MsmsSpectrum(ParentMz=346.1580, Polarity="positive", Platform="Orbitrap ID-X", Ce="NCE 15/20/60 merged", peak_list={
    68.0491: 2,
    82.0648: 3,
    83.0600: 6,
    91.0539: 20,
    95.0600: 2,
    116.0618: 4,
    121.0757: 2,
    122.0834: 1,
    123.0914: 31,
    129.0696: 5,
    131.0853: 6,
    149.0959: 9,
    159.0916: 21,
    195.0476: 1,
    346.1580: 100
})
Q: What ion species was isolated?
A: [M+H]+
Q: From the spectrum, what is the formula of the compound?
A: C18H23N3O2S
Q: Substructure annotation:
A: sulfonamide; benzene ring; imidazole
Q: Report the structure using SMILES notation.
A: Cc1nccn1CC1CN(S(=O)(=O)c2ccc3c(c2)CCCC3)C1
